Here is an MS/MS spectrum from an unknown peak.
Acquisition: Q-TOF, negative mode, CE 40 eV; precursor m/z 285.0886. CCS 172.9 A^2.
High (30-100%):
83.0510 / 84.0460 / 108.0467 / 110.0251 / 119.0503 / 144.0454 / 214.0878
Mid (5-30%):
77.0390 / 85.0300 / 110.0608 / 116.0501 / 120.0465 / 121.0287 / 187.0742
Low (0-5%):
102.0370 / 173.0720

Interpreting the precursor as [M-H]- gives M = 285.0886 + 1.0073, i.e. 286.0959 Da.
Within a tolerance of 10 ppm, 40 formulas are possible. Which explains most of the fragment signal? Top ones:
C8H14N8O2S -0.6 ppm, 100%
C15H14N2O4 +1.8 ppm, 99%
C12H15FN2O5 -2.2 ppm, 100%
C9H15N6O3P +5.4 ppm, 99%
C8H11FN8O3 +7.2 ppm, 100%
Tied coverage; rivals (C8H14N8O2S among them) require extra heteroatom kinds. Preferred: C15H14N2O4, +1.8 ppm, RDBE 10.
Interpreting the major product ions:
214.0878 C13H12NO2-, loss of C2HNO2
144.0454 C9H6NO-, loss of C6H7NO3
110.0251 C5H4NO2-, loss of C10H9NO2
108.0467 C6H6NO-, loss of C9H7NO3
85.0300 C4H5O2-, loss of C11H8N2O2
84.0460 C4H6NO-, loss of C11H7NO3
83.0510 C5H7O-, loss of C10H6N2O3
Each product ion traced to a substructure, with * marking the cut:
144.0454 *c1coc(-c2ccccc2)n1
110.0251 *NC(=O)C1CC1C(*)=O
85.0300 *C1CC1C(=O)O
84.0460 *NC(=O)C1CC1*
Correct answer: O=C(O)C1CC1C(=O)NCc1coc(-c2ccccc2)n1 with formula C15H14N2O4
Mirror-image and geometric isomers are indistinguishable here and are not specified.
